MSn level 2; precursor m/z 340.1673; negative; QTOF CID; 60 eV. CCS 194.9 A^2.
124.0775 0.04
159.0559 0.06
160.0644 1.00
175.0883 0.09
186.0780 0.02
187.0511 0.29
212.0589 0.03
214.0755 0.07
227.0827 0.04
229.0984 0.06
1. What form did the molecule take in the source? [M-H]-
2. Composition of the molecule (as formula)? C19H23N3O3
3. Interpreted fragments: 187.0511 C10H7N2O2-, 175.0883 C10H11N2O-, 160.0644 C9H8N2O-
4. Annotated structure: CN1C(=O)CCc2cc(NC(=O)C3CC(=O)N(CC4CC4)C3)ccc21
5. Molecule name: 1-(cyclopropylmethyl)-N-(1-methyl-2-oxo-1,2,3,4-tetrahydroquinolin-6-yl)-5-oxopyrrolidine-3-carboxamide
